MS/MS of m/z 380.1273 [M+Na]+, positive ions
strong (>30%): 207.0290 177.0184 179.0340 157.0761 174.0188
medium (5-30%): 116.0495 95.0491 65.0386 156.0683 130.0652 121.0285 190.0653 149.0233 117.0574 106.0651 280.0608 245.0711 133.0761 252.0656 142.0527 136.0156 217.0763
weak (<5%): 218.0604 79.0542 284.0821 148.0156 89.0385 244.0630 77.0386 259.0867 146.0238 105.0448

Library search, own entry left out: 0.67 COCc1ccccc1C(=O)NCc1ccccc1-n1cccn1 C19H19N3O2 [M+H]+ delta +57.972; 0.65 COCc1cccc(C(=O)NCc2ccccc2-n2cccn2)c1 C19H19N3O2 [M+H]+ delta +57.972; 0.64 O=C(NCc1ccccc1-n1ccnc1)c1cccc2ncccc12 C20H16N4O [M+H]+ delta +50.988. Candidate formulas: C20H20FNO4 (+1.2 ppm), C15H30Cl2NO2P (-2.9 ppm), C10H21F2N7O3S (-3.9 ppm); 34 CHNOPSFCl formulas within 5 ppm. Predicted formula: C20H20FNO4. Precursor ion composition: C20H20FNNaO4+. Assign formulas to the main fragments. 207.0290 C11H6NNaO2+; 116.0495 C8H6N+; 95.0491 C6H7O+. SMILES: COc1cccc2c1OCC1(C(=O)O)CN(Cc3cccc(F)c3)CC21. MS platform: Orbitrap ID-X. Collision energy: 60% (normalized).
